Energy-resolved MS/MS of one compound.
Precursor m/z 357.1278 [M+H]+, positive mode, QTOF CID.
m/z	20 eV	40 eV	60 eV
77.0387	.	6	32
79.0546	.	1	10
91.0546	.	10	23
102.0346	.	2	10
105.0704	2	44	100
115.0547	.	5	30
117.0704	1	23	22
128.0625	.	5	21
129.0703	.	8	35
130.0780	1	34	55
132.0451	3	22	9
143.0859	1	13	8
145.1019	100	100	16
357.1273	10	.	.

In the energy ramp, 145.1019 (C11H13+) starts as the base peak and 105.0704 (C8H9+) ends as it.
What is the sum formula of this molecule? C19H20N2O3S
Structural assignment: Cc1cccc(C2CCCN2S(=O)(=O)Cc2noc3ccccc23)c1
Known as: 3-({[2-(3-methylphenyl)pyrrolidin-1-yl]sulfonyl}methyl)-1,2-benzoxazole
